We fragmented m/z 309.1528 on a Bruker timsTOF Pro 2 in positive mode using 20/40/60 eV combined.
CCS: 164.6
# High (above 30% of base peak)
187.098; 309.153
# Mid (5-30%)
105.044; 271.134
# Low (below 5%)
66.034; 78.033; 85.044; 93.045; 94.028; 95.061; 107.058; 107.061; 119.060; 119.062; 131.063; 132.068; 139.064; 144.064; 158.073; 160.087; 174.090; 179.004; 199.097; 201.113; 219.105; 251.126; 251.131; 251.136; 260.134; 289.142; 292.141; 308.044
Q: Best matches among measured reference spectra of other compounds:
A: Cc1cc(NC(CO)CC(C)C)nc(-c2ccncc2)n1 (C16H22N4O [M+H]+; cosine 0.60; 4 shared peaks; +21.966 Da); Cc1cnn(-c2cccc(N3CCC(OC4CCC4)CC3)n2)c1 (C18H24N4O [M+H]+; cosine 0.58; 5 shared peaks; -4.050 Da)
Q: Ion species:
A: [M+H]+
Q: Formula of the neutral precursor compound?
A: C15H18F2N4O
Q: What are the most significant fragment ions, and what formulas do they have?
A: 271.134 C15H16FN4+; 199.097 C11H11N4+; 187.098 C10H11N4+; 105.044 C6H5N2+; 78.033 C5H4N+
Q: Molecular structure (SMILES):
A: Cc1cnn(-c2cccc(N3CCC(F)(F)C(CO)C3)n2)c1
